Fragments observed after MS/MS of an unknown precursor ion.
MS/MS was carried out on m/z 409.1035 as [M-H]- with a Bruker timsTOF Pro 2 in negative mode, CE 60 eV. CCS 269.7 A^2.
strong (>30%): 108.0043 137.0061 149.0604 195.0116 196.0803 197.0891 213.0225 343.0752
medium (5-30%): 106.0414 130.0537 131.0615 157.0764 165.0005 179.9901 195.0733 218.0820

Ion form [M-H]-; neutral M computed as 409.1035 + 1.0073 = 410.1108.
Mass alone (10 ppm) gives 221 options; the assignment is C19H20F2N2O4S, error -1.0 ppm, RDBE 10.
Interpreting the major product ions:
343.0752 C17H15N2O4S-, loss of C2H4F2
213.0225 C9H9O4S-, loss of C10H10F2N2
197.0891 C10H11F2N2-, loss of C9H8O4S
149.0604 C9H9O2-, loss of C10H10F2N2O2S
108.0043 C6H4S-, loss of C13H15F2N2O4
The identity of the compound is COC(=O)c1cccc(S(=O)(=O)Nc2ccc3c(c2)CN(CC(F)F)C3)c1C, formula C19H20F2N2O4S.
